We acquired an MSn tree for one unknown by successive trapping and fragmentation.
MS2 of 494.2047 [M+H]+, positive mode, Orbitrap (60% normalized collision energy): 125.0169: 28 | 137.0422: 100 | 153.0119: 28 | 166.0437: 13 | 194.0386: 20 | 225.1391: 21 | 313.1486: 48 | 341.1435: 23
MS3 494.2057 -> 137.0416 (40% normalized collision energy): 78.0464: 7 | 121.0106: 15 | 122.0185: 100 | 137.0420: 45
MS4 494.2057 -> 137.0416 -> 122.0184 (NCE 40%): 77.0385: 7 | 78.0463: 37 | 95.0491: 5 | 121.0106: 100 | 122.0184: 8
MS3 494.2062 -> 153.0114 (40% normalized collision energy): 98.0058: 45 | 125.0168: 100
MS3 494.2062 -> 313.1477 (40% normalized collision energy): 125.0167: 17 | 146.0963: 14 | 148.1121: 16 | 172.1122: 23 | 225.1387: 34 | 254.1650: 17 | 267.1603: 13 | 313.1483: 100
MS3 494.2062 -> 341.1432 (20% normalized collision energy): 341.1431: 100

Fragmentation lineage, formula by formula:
C26H32N5OS2+ -(C18H23N5OS)-> C8H9S+ -(CH3)-> C7H6S+
C26H32N5OS2+ -(C20H27N3S)-> C6H5N2OS+
C26H32N5OS2+ -(C9H11NOS)-> C17H21N4S+
C26H32N5OS2+ -(C8H11NS)-> C18H21N4OS+
1. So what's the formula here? C26H31N5OS2
2. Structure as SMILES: n1ccc(N2CCN(c3cc(C)ccc3C)CC2)nc1SCC(=O)NCc1ccc(SC)cc1
